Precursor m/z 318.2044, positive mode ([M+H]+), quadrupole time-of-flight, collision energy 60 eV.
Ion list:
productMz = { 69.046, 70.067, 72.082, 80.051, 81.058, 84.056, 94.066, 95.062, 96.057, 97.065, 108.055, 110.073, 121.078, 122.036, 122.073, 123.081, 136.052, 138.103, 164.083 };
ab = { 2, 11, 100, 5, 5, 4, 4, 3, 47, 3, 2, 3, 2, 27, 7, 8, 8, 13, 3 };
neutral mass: 317.1964
precursor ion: C15H24N7O+
fragments: 138.103 C7H12N3+, 136.052 C6H6N3O+, 122.073 C6H8N3+, 122.036 C5H4N3O+, 96.057 C4H6N3+, 80.051 C5H6N+, 72.082 C4H10N+, 70.067 C4H8N+
formula: C15H23N7O
rdbe: 8
groups: tertiary amine; urea; pyrazole
smiles: CC1CC1c1cc(NC(=O)Nc2ccn(CCN(C)C)n2)[nH]n1
